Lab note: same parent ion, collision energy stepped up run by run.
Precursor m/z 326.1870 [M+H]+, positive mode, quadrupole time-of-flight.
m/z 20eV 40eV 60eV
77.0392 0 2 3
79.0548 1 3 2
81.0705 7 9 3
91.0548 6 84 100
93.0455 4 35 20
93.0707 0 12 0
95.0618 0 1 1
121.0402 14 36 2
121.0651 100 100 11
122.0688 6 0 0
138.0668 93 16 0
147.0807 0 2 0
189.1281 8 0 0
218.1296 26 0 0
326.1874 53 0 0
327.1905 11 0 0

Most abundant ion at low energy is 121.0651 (C8H9O+); at high energy it is 91.0548 (C7H7+).
- What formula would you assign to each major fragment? 218.1296 C12H16N3O+, 138.0668 C6H8N3O+, 121.0651 C8H9O+, 121.0402 C6H5N2O+, 93.0707 C7H9+, 93.0455 C5H5N2+, 91.0548 C7H7+
- Chemical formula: C19H23N3O2
- Please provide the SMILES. COc1ccccc1C1(CNC(=O)c2cnc(C)cn2)CCCC1
- Substance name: N-{[1-(2-methoxyphenyl)cyclopentyl]methyl}-5-methylpyrazine-2-carboxamide
